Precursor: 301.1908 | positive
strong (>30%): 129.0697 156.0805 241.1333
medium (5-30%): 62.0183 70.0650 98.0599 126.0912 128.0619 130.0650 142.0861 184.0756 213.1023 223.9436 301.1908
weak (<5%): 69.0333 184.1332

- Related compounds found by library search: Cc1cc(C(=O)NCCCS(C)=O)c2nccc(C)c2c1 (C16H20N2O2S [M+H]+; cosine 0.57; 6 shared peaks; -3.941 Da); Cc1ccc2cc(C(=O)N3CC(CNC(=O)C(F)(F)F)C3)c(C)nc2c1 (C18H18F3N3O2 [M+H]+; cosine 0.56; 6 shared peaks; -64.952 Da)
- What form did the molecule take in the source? [M+H]+
- Which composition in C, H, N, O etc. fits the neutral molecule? C18H24N2O2
- Fragment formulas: 241.1333 C15H17N2O+, 156.0805 C11H10N+, 130.0650 C9H8N+, 129.0697 C10H9+, 126.0912 C7H12NO+
- Key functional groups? lactam, benzene ring, indole
- Structure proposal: CC(C)OCCCN1C(=O)CCC1c1c[nH]c2ccccc12
- Which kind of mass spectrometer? Orbitrap ID-X, MSn scans merged into one pseudo-MS2
- Collision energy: merged NCE 15/20/40/60
